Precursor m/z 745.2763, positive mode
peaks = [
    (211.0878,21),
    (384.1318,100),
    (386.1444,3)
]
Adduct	[2M+Na]+
Formula	C21H19N3O3
Fragments	384.1318 C21H19N3NaO3+; 211.0878 C13H11N2O+
Rdbe	14
Smiles	CC(=O)Nc1ccc(OC(=O)c2nn(-c3ccccc3)c3c2CCC3)cc1
Instrument	Bruker timsTOF Pro 2
Collision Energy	60 eV
Ccs	278.9
